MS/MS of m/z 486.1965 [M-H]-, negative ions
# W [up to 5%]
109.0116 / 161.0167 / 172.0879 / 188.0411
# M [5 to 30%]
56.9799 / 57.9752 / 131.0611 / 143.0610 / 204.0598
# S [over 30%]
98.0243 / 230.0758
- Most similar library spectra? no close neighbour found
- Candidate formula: C27H29N5O2S
- Exercise: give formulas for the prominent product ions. 230.0758 C12H12N3S-, 204.0598 C10H10N3S-, 98.0243 C4H4NO2-
- Any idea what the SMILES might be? Cc1ccc2[nH]cc(CCNC(=O)CCC(=O)N3CCSc4c3c(C)nn4-c3ccccc3)c2c1
- Which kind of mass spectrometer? Orbitrap ID-X
- Energy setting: NCE 60
